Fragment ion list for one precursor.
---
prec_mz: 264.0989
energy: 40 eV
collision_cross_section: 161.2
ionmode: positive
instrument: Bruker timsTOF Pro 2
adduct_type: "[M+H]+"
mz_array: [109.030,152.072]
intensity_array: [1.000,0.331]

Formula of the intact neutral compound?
C12H13N3O4
Structural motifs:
carboxylic acid; amide; furan; imidazole
Structure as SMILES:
c1c(C(=O)O)ncn1CCNC(=O)c1ccc(C)o1
